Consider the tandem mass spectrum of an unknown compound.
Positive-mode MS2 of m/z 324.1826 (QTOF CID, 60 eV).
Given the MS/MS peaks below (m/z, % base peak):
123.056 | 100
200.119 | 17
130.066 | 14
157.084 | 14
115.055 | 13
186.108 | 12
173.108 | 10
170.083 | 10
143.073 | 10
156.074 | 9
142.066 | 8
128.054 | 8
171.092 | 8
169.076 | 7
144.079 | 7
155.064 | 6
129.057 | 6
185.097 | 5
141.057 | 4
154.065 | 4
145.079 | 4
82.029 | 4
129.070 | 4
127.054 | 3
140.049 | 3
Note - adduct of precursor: [M+H]+
Which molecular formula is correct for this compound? C18H21N5O
Canonical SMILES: Cc1nn(C)cc1C(=O)NCc1cc(N(C)C)nc2ccccc12
So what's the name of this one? N-{[2-(dimethylamino)quinolin-4-yl]methyl}-1,3-dimethyl-1H-pyrazole-4-carboxamide
